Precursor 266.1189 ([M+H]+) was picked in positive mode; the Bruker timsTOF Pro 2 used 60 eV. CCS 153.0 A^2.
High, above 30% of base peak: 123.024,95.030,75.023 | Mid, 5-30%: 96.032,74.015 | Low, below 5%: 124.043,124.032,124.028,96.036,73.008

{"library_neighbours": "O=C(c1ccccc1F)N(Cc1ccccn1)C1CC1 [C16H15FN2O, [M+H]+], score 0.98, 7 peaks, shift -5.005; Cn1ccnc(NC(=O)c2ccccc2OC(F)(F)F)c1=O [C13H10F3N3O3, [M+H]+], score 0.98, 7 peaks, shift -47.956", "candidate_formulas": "C14H16FNO3 (+0.8 ppm), C10H15N7S (+2.5 ppm), C12H15F4NO (+10.0 ppm); 17 CHNOPSFCl formulas within 10 ppm", "formula": "C14H16FNO3", "fragments": "123.024 C7H4FO+, 95.030 C6H4F+, 75.023 C6H3+", "smiles": "CC(CN(C(=O)c1ccccc1F)C1CC1)C(=O)O"}
